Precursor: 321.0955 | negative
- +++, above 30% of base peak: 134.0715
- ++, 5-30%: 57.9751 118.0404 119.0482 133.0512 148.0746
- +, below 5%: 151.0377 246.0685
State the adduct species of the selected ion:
[M-H]-
Monoisotopic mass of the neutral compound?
322.1034
Deduce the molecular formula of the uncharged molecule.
C13H18N6S2
Notes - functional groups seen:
thioether, pyrazole
Report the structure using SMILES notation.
CCCSCc1nnc2sc(-c3cc(C(C)C)[nH]n3)nn12
Instrument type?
Orbitrap ID-X
CE:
60% (normalized)
